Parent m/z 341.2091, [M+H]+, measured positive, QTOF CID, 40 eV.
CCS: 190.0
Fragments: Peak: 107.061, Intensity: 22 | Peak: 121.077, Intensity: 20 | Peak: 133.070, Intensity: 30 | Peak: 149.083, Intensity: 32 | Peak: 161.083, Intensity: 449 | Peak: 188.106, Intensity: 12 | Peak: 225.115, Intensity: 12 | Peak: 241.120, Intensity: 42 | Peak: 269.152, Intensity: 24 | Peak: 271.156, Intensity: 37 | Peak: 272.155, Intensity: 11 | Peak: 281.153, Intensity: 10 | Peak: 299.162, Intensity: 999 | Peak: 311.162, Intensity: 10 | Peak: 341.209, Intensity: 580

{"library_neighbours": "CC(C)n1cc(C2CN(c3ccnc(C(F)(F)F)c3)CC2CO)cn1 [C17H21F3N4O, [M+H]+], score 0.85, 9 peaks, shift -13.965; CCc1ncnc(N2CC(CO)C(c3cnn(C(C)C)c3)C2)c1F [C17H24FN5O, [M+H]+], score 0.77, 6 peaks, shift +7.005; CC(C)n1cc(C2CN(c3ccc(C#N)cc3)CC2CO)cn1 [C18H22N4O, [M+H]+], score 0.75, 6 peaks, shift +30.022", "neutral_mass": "340.2012", "formula": "C18H24N6O", "fragments": "299.162 C15H19N6O+; 241.120 C12H13N6+; 161.083 C8H9N4+; 149.083 C7H9N4+", "neutral_losses": "C3H6 (propene) to 299.162", "rdbe": "10", "smiles": "CC(C)n1cc(C2CN(c3ccnc4c3cnn4C)CC2CO)cn1"}
